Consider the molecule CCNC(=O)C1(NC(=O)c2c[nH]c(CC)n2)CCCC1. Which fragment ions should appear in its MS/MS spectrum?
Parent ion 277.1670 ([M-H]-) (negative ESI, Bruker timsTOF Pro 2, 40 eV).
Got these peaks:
**STRONG (30-100%)** 95.0613 [C5H7N2-], 155.1188 [C8H15N2O-], 120.0571 [C6H6N3-], 128.0721
**MEDIUM (5-30%)** 138.0663 [C6H8N3O-], 231.1252 [C12H15N4O-], 80.0381 [C4H4N2-], 181.0979 [C9H13N2O2-], 259.1615, 230.1174, 110.0614 [C6H8NO-], 138.0922 [C8H12NO-], 105.0328 [C7H5O-]
**WEAK (0-5%)** 82.0652 [C5H8N-], 215.0944 [C11H11N4O-], 202.0870
CCS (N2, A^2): 171.5
